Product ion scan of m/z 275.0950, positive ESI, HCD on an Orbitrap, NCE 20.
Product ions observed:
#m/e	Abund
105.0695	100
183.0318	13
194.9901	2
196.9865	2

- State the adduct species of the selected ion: [M+H]+
- Possible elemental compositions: C12H18O5S (+0.8 ppm), C15H15ClN2O (+1.6 ppm), C11H16FN2O3P (-1.9 ppm), C12H16ClFN2O2 (-2.6 ppm), C13H14N4OS (-4.0 ppm); 16 CHNOPSFCl formulas within 5 ppm
- Which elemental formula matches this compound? C15H15ClN2O
- What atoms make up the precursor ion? C15H16ClN2O+
- Note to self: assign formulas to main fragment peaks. 183.0318 C8H8ClN2O+; 105.0695 C8H9+
- What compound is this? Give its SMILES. Cc1ccccc1CNc1cc(C(N)=O)ccc1Cl
